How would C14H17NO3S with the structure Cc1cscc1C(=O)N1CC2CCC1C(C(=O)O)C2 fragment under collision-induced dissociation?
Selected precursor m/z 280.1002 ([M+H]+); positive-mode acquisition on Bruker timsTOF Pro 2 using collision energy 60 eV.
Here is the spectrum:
68.980 / 5 | 77.039 / 4 <C6H5+> | 91.054 / 2 <C7H7+> | 94.065 / 2 <C6H8N+> | 97.011 / 62 <C5H5S+> | 99.007 / 2 | 125.006 / 100 <C6H5OS+>
